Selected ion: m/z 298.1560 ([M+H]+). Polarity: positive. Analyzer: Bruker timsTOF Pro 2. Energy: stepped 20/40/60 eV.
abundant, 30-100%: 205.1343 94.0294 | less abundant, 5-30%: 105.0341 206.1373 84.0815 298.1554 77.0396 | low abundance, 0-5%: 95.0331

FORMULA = C17H19N3O2
SMILES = O=C(NC1CCN(C(=O)c2cc[nH]c2)CC1)c1ccccc1
